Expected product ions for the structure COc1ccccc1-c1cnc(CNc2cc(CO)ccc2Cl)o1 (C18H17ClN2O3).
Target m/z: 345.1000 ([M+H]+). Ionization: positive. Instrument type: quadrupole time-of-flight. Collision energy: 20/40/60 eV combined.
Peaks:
high (over 30%) at m/z 188.0719 [C11H10NO2+] 327.0898 [C18H16ClN2O2+].
mid (5 to 30%) at m/z 77.0381 [C6H5+] 105.0708 135.0443 152.0267 [C8H7ClN+] 153.0364 164.0271 167.0861 191.0376 [C10H8ClN2+].
Collision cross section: 181.6
